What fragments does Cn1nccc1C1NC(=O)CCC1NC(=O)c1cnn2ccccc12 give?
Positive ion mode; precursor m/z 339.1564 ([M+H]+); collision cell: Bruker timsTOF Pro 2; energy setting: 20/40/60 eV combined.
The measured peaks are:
90.034 / 69 "C6H4N+"
117.045 / 90 "C7H5N2+"
145.040 / 1000 "C8H5N2O+"
177.114 / 43 "C9H13N4+"
178.098 / 25 "C9H12N3O+"
339.156 / 31 "C17H19N6O2+"
CCS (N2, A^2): 184.2
